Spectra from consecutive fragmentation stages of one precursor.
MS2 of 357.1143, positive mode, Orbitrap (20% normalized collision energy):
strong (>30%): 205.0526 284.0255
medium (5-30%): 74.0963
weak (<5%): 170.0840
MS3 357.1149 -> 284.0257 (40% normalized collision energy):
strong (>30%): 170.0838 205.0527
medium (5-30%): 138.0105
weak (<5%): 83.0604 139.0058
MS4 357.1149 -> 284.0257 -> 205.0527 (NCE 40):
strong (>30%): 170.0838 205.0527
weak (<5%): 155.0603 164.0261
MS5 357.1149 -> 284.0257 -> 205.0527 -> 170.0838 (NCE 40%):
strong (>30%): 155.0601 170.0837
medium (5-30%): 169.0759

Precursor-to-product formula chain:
C15H22ClN4O2S+ -(C4H11N)-> C11H11ClN3O2S+ -(HNO2S)-> C11H10ClN2+ -(Cl)-> C11H10N2+
1. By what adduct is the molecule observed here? [M+H]+
2. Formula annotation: C15H21ClN4O2S
3. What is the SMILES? CCN(CC)S(=O)(=O)NC(c1ccc(Cl)cc1)c1nccn1C
